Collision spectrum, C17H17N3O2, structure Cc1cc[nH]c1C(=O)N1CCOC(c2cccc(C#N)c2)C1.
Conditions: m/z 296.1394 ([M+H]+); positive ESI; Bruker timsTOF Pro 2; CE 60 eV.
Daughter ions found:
strong (>30%): 80.050 [C5H6N+] 108.045 [C6H6NO+]
medium (5-30%): 78.035 [C5H4N+] 103.054 [C8H7+] 115.055 [C9H7+] 116.050 [C8H6N+] 127.055 [C10H7+] 128.050 [C9H6N+] 153.047 [C10H5N2+] 155.061 [C10H7N2+] 193.077 [C13H9N2+]
weak (<5%): 77.040 [C6H5+] 89.039 [C7H5+] 101.039 [C8H5+] 130.066 [C9H8N+] 143.062 [C9H7N2+]
CCS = 169.8
